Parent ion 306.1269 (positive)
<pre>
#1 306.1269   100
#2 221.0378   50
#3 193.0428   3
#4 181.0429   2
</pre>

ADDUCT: [M+H]+
NEUTRAL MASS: 305.1198
FORMULA: C15H19N3O2S
SMILES: Cc1sc2ncn(CC(=O)NC3CCCC3)c(=O)c2c1C
NAME: N-cyclopentyl-2-(5,6-dimethyl-4-oxothieno[2,3-d]pyrimidin-3(4H)-yl)acetamide
INSTRUMENT: Orbitrap ID-X
COLLISION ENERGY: NCE 20
